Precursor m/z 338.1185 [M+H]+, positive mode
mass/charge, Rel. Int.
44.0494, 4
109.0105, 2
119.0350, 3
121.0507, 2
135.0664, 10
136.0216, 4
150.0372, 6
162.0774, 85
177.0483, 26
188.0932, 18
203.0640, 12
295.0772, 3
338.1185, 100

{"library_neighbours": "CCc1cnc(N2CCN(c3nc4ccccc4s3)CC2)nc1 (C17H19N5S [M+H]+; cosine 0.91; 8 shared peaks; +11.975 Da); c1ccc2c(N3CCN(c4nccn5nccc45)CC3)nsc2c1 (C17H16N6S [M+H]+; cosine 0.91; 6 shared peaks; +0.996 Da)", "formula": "C16H15N7S", "rdbe": "13", "name": "6-[4-(1,3-benzothiazol-2-yl)piperazin-1-yl]-9H-purine", "smiles": "c1ccc2sc(N3CCN(c4ncnc5nc[nH]c45)CC3)nc2c1", "instrument": "Orbitrap ID-X", "collision_energy": "NCE 20/45/60 merged"}
